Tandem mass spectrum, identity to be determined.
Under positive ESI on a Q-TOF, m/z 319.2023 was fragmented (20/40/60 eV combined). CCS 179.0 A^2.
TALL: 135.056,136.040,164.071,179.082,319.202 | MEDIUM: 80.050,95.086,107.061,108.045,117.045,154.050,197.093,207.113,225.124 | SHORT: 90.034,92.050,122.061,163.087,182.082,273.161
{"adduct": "[M+H]+", "formula": "C18H26N2O3", "smiles": "c1cc(C(=O)N2CCOCC23CCCCC3)c(OCC)nc1C", "name": "1-(2-ethoxy-6-methylpyridine-3-carbonyl)-4-oxa-1-azaspiro[5.5]undecane"}
